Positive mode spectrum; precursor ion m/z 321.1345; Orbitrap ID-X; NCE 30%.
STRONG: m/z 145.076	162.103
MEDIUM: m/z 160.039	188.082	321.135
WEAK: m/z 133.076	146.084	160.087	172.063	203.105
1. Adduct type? [M+H]+
2. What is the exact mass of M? 320.1273
3. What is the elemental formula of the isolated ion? C18H17N4O2+
4. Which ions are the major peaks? 188.082 C10H10N3O+; 162.103 C9H12N3+; 160.039 C9H6NO2+; 145.076 C9H9N2+
5. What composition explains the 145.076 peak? C9H9N2+
6. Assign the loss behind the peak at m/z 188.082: C8H7NO
7. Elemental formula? C18H16N4O2
8. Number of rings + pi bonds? 13
9. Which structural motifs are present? amide; benzene ring; imidazole
10. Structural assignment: Cn1c(CNC(=O)Cc2noc3ccccc23)nc2ccccc21
